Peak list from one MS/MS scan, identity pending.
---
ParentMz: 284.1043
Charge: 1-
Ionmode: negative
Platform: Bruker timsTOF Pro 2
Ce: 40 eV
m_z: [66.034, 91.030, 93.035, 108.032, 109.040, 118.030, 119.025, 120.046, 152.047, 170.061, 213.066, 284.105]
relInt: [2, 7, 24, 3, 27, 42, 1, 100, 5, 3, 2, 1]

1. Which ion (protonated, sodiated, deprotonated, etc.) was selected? [M-H]-
2. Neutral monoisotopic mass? 285.1113
3. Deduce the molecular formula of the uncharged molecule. C15H15N3O3
4. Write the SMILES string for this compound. NC(=O)c1cc(C(=O)NC2CCOc3ccccc32)c[nH]1
